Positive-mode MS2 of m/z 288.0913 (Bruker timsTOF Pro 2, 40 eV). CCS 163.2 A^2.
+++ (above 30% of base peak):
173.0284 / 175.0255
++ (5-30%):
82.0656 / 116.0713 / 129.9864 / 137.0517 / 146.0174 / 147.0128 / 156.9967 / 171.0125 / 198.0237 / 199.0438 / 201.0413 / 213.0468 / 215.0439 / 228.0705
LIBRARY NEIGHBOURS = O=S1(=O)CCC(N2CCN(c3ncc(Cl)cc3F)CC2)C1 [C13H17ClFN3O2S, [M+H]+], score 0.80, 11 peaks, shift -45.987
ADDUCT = [M+H]+
CANDIDATE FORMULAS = C12H15ClFN3O2 (+1.2 ppm), C14H19Cl2NO (-1.2 ppm), C11H20Cl2FNO2 (-5.2 ppm), C14H14N3O2P (+5.8 ppm), C8H19FN3O3PS (-9.9 ppm); 34 CHNOPSFCl formulas within 10 ppm
FORMULA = C12H15ClFN3O2
FRAGMENTS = 199.0438 C9H9ClFN2+, 173.0284 C7H7ClFN2+, 129.9864 C5H2ClFN+
SMILES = COC(=O)CN1CCN(c2ncc(Cl)cc2F)CC1
